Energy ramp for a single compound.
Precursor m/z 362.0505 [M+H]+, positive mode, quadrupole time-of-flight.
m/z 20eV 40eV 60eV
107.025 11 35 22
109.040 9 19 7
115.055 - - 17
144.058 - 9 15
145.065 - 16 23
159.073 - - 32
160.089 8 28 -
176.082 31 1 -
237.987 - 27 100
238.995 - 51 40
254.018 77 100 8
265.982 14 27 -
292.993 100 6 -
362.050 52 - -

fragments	265.982 C11H9BrNO2+; 254.018 C11H13BrNO+; 238.995 C10H10BrNO+; 237.987 C10H9BrNO+; 176.082 C9H10N3O+; 160.089 C9H10N3+; 145.065 C10H9O+; 144.058 C8H6N3+
formula	C16H16BrN3O2
smiles	C1CCN(C(=O)c2cncnc2)C1c1cc(Br)ccc1OC
